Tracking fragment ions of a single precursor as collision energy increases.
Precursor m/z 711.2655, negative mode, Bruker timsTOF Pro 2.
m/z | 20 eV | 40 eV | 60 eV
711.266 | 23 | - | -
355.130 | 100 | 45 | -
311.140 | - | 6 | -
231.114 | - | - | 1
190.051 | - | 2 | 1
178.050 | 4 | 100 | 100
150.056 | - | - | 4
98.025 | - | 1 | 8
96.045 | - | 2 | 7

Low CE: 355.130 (C19H19N2O5-) most intense. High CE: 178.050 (C9H8NO3-) most intense.
Adduct	[2M-H]-
Fragments	355.130 C19H19N2O5-, 178.050 C9H8NO3-
Formula	C19H20N2O5
Smiles	Cc1cccc(N2CC(C(=O)NCc3ccc(C(=O)O)o3)CC2=O)c1C
